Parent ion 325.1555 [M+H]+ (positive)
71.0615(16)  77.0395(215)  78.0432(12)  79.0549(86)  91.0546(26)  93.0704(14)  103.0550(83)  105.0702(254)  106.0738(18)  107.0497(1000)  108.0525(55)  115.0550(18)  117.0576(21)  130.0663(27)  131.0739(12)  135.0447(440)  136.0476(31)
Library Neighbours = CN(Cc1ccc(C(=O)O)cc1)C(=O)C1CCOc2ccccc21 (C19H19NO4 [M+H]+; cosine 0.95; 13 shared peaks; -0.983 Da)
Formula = C19H20N2O3
Smiles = Cc1ccccc1C1C(=O)NCCN1Cc1ccc(C(=O)O)cc1
Instrument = Bruker timsTOF Pro 2
Collision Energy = 60 eV
Ccs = 180.4
